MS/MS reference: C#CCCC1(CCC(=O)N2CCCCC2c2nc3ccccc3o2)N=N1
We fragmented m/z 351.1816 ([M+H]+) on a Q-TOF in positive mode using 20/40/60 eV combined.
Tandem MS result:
peak_mz|int|annotation
70.065|2|C4H8N+
77.039|10|C6H5+
79.054|2|C6H7+
84.081|100|C5H10N+
91.055|7|C7H7+
120.045|28|C7H6NO+
132.045|2|C8H6NO+
186.092|5|C12H12NO+
203.118|9|C12H15N2O+
204.139|3|C13H18NO+
229.097|5|C13H13N2O2+
323.175|11|C20H23N2O2+
Ion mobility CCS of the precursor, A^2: 178.7
